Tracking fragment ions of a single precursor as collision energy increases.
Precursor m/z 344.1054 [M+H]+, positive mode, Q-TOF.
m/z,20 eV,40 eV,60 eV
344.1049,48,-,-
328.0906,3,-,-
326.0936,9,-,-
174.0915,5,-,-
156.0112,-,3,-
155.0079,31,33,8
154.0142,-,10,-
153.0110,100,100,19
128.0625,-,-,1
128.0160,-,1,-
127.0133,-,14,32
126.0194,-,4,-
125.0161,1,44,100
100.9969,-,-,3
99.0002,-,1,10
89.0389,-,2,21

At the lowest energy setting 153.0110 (C8H6ClO+) is the base peak; at the highest, 125.0161 (C7H6Cl+) is.
{"fragments": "153.0110 C8H6ClO+; 125.0161 C7H6Cl+; 89.0389 C7H5+", "formula": "C19H18ClNO3", "smiles": "Cc1c(Cl)cccc1C(=O)N1CC(C(=O)O)C(c2ccccc2)C1"}
